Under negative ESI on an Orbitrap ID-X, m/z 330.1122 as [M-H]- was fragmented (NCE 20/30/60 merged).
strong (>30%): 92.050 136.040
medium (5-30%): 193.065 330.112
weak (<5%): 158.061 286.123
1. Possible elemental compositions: C14H14FN7O2 (+0.5 ppm), C11H23F2N3O2S2 (-1.5 ppm), C19H16F3NO (+3.3 ppm), C17H13N7O (+4.0 ppm), C21H17NO3 (-4.1 ppm); 31 CHNOPSFCl formulas within 5 ppm
2. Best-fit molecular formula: C21H17NO3
3. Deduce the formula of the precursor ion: C21H16NO3-
4. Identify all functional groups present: carboxylic acid; amide; benzene ring
5. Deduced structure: OC(=O)c1ccccc1NC(=O)C=C(C)c1ccc2ccccc2c1
